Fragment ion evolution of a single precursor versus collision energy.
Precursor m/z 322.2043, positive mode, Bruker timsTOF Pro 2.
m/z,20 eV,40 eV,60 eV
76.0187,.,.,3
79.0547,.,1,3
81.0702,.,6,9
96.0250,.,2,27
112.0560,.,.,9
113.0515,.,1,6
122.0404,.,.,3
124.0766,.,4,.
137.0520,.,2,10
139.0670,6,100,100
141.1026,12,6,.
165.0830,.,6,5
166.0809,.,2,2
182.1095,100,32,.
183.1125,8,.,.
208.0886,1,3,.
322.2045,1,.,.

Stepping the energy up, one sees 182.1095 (C9H13FN3+) lose its lead to 139.0670 (C7H8FN2+).
{"adduct": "[M+H]+", "fragments": "182.1095 C9H13FN3+, 141.1026 C7H13N2O+, 139.0670 C7H8FN2+, 96.0250 C5H3FN+", "formula": "C16H24FN5O", "smiles": "NCC1CCC(NC(=O)N2CCN(c3ccc(F)cn3)CC2)C1"}
